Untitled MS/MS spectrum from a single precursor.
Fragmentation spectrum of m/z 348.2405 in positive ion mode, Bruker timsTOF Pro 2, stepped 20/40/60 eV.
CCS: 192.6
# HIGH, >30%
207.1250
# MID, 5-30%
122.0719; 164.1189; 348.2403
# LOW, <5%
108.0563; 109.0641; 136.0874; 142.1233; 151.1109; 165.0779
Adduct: [M+H]+
Which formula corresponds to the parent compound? C18H29N5O2
Identify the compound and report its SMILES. C1CCCc2nnc(CCNC(=O)N3CCC4(CCCOC4)C3)n2C1
